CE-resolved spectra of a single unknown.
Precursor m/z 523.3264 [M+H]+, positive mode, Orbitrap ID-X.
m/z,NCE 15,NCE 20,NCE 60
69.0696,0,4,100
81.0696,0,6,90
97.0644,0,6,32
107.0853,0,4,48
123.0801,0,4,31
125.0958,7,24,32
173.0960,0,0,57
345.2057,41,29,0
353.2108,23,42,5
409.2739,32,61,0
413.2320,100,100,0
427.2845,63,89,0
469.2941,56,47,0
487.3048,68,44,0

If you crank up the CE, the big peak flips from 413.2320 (C25H33O5+) to 69.0696 (C5H9+).
fragments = 487.3048 C29H43O6+; 469.2941 C29H41O5+; 427.2845 C27H39O4+; 413.2320 C25H33O5+; 409.2739 C27H37O3+; 353.2108 C23H29O3+; 345.2057 C21H29O4+; 173.0960 C12H13O+
formula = C29H46O8
smiles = C1(=O)C=C2C(CCC3(C)C(C(C)(O)C(O)CCC(C)(C)O)CCC23O)C2(C)CC(O)C(OC(C)=O)CC12
name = 3-O-Acetyl-20-hydroxyecdysone
main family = Asteraceae
